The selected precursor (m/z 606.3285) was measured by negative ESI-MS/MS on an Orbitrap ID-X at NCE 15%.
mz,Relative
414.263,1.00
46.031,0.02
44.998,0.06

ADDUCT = [M+HCOO]-
FORMULA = C31H47NO8
CLASS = Lipids and lipid-like molecules > Prenol lipids > Sesquiterpenoids
SMILES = CC=C(C)C(O)C(C)C=C(C)C=CCC(C)=CCc1nc(OC)c(OC)c(OC2OC(C)C(O)C(O)C2O)c1C
NAME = 3'-Deoxytalopiericidin A1
